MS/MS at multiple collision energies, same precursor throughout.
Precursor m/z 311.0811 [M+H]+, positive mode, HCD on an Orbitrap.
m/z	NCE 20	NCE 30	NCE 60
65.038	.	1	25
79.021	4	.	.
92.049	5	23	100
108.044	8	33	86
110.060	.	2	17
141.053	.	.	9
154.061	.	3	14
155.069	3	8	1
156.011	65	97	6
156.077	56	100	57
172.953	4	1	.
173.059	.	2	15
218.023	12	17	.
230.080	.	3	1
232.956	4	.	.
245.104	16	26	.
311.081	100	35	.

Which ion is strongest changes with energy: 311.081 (C12H15N4O4S+) at the low end, 92.049 (C6H6N+) at the high end.
Formula	C12H14N4O4S
Class	Benzenoids > Benzene and substituted derivatives > Benzenesulfonamides
Smiles	COc1cc(NS(=O)(=O)c2ccc(N)cc2)nc(OC)n1
Name	sulfadimethoxine
